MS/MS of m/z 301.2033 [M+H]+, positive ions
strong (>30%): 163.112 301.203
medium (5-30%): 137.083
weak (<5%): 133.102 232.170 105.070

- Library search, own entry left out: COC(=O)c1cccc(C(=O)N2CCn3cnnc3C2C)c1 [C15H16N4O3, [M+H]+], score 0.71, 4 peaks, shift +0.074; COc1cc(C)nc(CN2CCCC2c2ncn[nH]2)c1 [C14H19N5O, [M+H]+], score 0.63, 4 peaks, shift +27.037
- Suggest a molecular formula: C17H24N4O
- Give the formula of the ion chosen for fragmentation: C17H25N4O+
- Exercise: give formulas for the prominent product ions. 163.112 C11H15O+; 137.083 C6H9N4+; 133.102 C10H13+
- Annotated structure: COc1ccc(C(C)C)cc1CN1CCCC1c1ncn[nH]1
- What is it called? 5-[(2S)-1-{[2-methoxy-5-(propan-2-yl)phenyl]methyl}pyrrolidin-2-yl]-1H-1,2,4-triazole
- Instrument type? Bruker timsTOF Pro 2
- Which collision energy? 20 eV
